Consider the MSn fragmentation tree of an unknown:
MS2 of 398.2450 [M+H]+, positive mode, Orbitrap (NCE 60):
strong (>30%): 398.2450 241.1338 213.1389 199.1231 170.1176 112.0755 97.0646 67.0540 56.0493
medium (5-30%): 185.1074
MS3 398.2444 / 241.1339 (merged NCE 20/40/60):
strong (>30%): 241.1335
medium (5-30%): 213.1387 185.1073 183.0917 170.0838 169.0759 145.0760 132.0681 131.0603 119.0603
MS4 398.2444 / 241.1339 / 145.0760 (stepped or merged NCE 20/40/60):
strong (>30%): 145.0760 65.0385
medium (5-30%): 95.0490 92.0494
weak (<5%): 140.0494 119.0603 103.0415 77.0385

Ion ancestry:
C23H32N3O3+, minus C8H15NO2 gives C15H17N2O+, minus C6H8O gives C9H9N2+
Q: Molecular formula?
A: C23H31N3O3
Q: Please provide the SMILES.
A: O=C(Cn1c(C2CCCCC2)nc2ccccc21)N1CCOC2(CCOCC2)C1
Q: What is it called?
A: 2-(2-cyclohexyl-1H-1,3-benzodiazol-1-yl)-1-{1,9-dioxa-4-azaspiro[5.5]undecan-4-yl}ethan-1-one
